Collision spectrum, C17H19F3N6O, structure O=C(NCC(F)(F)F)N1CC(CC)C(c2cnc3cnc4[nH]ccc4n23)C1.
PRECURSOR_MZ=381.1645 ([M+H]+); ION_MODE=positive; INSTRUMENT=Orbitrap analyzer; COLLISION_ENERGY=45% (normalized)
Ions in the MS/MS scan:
256.1555 100
213.1137 22
185.0823 11
227.1292 8
171.0667 6
159.0665 4
381.1645 3
